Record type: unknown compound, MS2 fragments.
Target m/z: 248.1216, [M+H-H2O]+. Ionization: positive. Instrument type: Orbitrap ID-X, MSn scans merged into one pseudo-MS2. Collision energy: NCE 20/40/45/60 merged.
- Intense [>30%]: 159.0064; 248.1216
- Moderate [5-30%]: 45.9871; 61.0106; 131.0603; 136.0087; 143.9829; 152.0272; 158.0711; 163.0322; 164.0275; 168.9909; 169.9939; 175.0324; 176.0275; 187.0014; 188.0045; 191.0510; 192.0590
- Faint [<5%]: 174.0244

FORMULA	C13H19N3OS
SMILES	CC(C)(C)CC(O)CNc1ncnc2ccsc12
NAME	4,4-dimethyl-1-({thieno[3,2-d]pyrimidin-4-yl}amino)pentan-2-ol
